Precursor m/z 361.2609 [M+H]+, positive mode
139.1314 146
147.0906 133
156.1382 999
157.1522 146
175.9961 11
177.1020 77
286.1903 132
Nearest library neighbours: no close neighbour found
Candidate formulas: C13H32N10S (+1.1 ppm), C20H32N4O2 (+3.0 ppm), C15H30F2N8 (-7.0 ppm); 16 CHNOPSFCl formulas within 10 ppm
State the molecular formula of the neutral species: C20H32N4O2
Major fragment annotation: 286.1903 C17H24N3O+; 156.1382 C9H18NO+; 147.0906 C9H11N2+
Can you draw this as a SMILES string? CC(O)CN1CCC(CN(C)C(=O)c2cc(N3CCCC3)ccn2)CC1
Instrument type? Bruker timsTOF Pro 2
CE: 40 eV
